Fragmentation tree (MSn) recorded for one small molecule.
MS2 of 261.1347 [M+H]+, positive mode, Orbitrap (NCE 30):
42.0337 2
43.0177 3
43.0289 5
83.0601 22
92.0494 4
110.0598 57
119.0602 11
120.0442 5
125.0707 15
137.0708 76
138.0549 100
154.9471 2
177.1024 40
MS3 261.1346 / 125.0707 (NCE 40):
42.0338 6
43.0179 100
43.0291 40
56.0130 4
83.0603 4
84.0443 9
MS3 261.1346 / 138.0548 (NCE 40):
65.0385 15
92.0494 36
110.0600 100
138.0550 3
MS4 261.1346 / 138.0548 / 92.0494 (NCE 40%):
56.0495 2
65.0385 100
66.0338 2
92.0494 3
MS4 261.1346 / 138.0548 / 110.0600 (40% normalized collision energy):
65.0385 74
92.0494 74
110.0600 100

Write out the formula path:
C13H17N4O2+, minus C7H8N2O gives C6H9N2O+
Formula: C13H16N4O2
Smiles: Cc1cccc(C(=O)NC(C)(C)c2noc(C)n2)n1
